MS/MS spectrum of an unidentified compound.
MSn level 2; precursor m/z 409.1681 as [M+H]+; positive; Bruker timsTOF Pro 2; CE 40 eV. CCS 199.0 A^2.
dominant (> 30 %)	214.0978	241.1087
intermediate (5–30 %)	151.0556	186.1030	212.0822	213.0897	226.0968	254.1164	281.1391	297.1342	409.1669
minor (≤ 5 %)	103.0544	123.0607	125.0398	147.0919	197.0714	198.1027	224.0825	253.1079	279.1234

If [M+H]+ is correct, the neutral compound is 409.1681 - 1.0073 = 408.1608 Da.
formula_candidates=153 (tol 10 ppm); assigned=C22H21FN4O3; error=+2.6 ppm; rdbe=14
Candidate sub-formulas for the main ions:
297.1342 C16H17N4O2+, loss of C6H5FO
281.1391 C16H17N4O+, loss of C6H5FO2
253.1079 C14H13N4O+, loss of C8H9FO2
241.1087 C13H13N4O+, loss of C9H9FO2
151.0556 C9H8FO+, loss of C13H14N4O2
125.0398 C7H6FO+, loss of C15H16N4O2
123.0607 C8H8F+, loss of C14H14N4O3
Cleaved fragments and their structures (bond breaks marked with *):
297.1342 *CC(O)Cn1cnc2c(cnn2-c2cc(C)cc(C)c2)c1=O
281.1391 *CC(*)Cn1cnc2c(cnn2-c2cc(C)cc(C)c2)c1=O
253.1079 *Cn1cnc2c(cnn2-c2cc(C)cc(C)c2)c1=O
241.1087 *n1cnc2c(cnn2-c2cc(C)cc(C)c2)c1=O
Compound: Cc1cc(C)cc(-n2ncc3c(=O)n(CC(O)COc4ccc(F)cc4)cnc32)c1; Formula: C22H21FN4O3
